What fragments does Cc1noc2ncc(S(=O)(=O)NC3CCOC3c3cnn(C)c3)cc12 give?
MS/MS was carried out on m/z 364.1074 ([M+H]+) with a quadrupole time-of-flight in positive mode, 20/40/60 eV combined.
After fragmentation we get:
83.0618   0.105 C4H7N2+
84.0457   0.204 C4H6NO+
95.0616   0.063 C5H7N2+
106.0299   0.042 C6H4NO+
106.0535   0.053 C6H6N2+
109.0407   0.229 C5H5N2O+
111.0563   0.054 C5H7N2O+
133.0407   0.125 C7H5N2O+
134.0482   0.144
136.0880   0.095 C7H10N3+
151.0876   0.036 C8H11N2O+
161.0463   0.041
164.0827   0.120 C8H10N3O+
167.1064   0.228
197.0027   0.039 C7H5N2O3S+
214.0289   0.041
282.0553   0.315 C11H12N3O4S+
334.0977   0.041 C14H16N5O3S+
364.1079   1.000 C15H18N5O4S+
